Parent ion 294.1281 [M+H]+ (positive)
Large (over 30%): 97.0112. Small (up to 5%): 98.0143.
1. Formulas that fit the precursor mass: C8H18F3N3O5 (+3.3 ppm), C14H19N3O2S (+3.5 ppm), C13H21ClFNO3 (+4.9 ppm); 28 CHNOPSFCl formulas within 10 ppm
2. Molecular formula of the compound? C14H19N3O2S
3. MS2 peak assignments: 97.0112 C5H5S+
4. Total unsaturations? 7
5. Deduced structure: Cc1noc(C(NCc2cccs2)C2CCOCC2)n1
6. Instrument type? Bruker timsTOF Pro 2
7. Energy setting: 40 eV
8. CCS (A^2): 164.6
